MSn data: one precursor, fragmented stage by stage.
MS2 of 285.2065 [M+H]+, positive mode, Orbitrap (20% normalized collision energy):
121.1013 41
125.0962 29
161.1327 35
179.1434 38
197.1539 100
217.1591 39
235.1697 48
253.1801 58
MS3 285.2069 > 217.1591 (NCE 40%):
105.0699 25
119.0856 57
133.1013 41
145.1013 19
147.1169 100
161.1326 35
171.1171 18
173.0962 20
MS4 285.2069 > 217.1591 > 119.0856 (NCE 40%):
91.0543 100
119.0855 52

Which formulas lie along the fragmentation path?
C16H29O4+ -(CH8O3)-> C15H21O+ -(C6H10O)-> C9H11+
Q: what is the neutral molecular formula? C16H28O4
Proposed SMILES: C(CC)CCCC1OC23OC1CCC2CCC(O)C3O
